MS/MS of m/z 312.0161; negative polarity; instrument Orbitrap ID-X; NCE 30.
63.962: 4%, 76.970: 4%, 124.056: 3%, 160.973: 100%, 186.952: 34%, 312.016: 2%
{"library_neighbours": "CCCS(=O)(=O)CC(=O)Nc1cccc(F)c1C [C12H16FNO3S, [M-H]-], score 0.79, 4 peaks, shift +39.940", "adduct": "[M-H]-", "formula": "C13H12FNO3S2", "smiles": "S(=O)(=O)(CC(=O)Nc1cc(F)ccc1C)c1cccs1"}
